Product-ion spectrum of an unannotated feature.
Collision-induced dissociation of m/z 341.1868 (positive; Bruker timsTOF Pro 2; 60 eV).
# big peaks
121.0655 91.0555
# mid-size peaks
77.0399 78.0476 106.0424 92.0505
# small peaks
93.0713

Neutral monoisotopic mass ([M+H]+): 341.1868 - 1.0073 = 340.1795 Da
formula_candidates=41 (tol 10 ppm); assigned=C20H24N2O3; error=+2.4 ppm; rdbe=10
Diagnostic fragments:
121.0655 C8H9O+, loss of C12H16N2O2
106.0424 C7H6O+, loss of C13H19N2O2
91.0555 C7H7+, loss of C13H18N2O3; benzyl/tropylium
78.0476 C6H6+, loss of C14H19N2O3
77.0399 C6H5+, loss of C14H20N2O3; phenyl
Assign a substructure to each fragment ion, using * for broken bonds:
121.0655 *Cc1cccc(OC)c1
106.0424 *c1cccc(OC)c1
91.0555 *Cc1cccc(*)c1
78.0476 *c1cccc(*)c1
Annotated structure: N-[(3-methoxyphenyl)methyl]-5-methyl-N-[(oxolan-2-yl)methyl]pyridine-2-carboxamide (C20H24N2O3), COc1cccc(CN(CC2CCCO2)C(=O)c2ccc(C)cn2)c1
